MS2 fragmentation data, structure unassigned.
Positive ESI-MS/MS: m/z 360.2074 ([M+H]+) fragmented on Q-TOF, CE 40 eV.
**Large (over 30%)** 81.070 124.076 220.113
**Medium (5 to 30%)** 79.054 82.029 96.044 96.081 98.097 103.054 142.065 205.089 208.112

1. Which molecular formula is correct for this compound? C23H25N3O
2. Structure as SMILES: O=C(NCC(c1ccccc1)c1c[nH]c2ccccc12)N1CCC2(CC2)C1
